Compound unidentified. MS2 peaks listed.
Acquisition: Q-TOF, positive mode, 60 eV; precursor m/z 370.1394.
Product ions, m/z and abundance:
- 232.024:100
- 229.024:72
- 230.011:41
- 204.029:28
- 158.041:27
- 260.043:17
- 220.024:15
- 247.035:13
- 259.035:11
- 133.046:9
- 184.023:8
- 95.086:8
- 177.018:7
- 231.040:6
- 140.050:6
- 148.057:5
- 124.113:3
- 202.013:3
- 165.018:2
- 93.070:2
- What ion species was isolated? [M+H]+
- Neutral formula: C20H20FN3OS
- What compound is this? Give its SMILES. O=c1[nH]c(CN2CC3CCCCC32)nc2cc(-c3ccc(F)cc3)sc12
